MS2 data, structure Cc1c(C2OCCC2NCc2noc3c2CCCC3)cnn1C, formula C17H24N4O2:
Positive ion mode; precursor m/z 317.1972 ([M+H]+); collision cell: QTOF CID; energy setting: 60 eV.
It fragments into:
(77.0398,11), (94.0657,12), (109.0766,100), (121.0767,11), (122.0751,15), (123.0924,39), (133.0768,19), (148.0879,12)
